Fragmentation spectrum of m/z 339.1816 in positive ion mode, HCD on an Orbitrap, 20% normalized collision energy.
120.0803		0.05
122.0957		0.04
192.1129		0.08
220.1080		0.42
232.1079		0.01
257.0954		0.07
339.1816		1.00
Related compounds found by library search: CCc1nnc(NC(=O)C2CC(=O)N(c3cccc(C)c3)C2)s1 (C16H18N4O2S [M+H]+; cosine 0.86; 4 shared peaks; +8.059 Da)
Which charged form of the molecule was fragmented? [M+H]+
Possible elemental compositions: C19H22N4O2 (+0.1 ppm), C10H24FN8O2P (-0.2 ppm), C11H24ClFN8O (-0.7 ppm), C9H20F2N10O2 (+1.3 ppm), C14H25F3N4S (-2.6 ppm); 20 CHNOPSFCl formulas within 5 ppm
State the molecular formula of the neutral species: C19H22N4O2
Elucidated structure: Cc1ccc(N2CC(C(=O)Nc3c4c(nn3C)CCC4)CC2=O)cc1
